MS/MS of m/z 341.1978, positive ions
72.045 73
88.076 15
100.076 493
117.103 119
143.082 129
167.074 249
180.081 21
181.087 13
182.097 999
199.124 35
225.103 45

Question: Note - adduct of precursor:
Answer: [M+H]+
Question: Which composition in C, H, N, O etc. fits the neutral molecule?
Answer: C19H24N4O2
Question: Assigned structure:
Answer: CC(NC(=O)NCCC(=O)N(C)C)c1ccc(-c2cccnc2)cc1
Question: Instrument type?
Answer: Bruker timsTOF Pro 2
Question: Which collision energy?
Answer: 40 eV
Question: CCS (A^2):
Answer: 188.3
